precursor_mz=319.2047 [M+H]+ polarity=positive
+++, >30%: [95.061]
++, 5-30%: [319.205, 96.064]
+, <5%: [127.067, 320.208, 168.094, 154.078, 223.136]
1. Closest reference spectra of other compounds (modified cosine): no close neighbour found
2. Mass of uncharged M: 318.1968
3. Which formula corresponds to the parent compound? C16H23FN6
4. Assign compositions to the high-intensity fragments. 95.061 C5H7N2+
5. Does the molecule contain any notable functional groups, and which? tertiary amine; pyrazole; pyrimidine; aryl fluoride
6. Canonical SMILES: CCc1ncnc(N2CCCN(Cc3cnn(C)c3)CC2)c1F
7. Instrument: Bruker timsTOF Pro 2
8. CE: 20/40/60 eV combined
9. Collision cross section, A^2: 167.8
